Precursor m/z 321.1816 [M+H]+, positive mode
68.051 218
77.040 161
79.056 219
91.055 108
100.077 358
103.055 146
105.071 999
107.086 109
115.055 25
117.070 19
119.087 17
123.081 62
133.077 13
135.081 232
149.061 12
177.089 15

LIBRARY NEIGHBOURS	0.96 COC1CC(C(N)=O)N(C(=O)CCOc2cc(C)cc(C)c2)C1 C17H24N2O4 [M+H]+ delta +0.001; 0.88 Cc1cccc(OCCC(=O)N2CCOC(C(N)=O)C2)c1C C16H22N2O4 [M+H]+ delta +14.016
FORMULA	C17H24N2O4
PRECURSOR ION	C17H25N2O4+
RDBE	7
GROUPS	amide; methoxy; benzene ring; pyrrolidine
SMILES	COC1CC(C(N)=O)N(C(=O)CCOc2ccc(C)c(C)c2)C1
INSTRUMENT	Bruker timsTOF Pro 2
COLLISION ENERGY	60 eV
